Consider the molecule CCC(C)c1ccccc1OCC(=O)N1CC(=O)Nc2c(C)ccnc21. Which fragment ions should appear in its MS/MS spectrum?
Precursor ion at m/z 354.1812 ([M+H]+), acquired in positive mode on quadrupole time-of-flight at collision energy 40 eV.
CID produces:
91.0549 5
121.0711 20
134.0717 9
148.0875 60
162.0669 55
164.0809 8
176.0826 77
204.0772 100
Collision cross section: 187.1
